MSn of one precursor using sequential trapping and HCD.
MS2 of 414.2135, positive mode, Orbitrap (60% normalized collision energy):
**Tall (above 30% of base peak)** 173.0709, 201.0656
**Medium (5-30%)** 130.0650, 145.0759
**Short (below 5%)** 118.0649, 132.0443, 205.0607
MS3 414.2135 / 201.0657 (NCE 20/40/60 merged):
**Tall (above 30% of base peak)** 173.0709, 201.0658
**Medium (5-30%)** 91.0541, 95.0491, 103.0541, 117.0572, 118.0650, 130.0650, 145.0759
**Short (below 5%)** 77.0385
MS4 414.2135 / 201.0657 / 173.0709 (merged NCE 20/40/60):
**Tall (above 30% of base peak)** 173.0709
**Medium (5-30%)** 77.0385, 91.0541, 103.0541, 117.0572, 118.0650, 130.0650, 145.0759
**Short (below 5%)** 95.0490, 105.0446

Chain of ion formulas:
C21H28N5O4+, minus C10H19N3O2 gives C11H9N2O2+, minus CO gives C10H9N2O+
Question: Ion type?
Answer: [M+H]+
Question: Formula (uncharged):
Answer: C21H27N5O4
Question: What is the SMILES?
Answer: Cc1c[nH]c(=O)n1-c1ccc(C(=O)N2CCN(CC(=O)N3CCOCC3)CC2)cc1
